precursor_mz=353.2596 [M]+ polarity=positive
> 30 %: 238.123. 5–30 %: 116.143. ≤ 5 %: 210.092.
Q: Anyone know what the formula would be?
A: C23H33N2O+
Q: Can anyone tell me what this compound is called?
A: isopropamide
Q: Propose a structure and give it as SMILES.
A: CC(C)[N+](C)(CCC(C(N)=O)(c1ccccc1)c1ccccc1)C(C)C
Q: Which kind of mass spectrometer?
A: Orbitrap ID-X
Q: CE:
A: NCE 30%
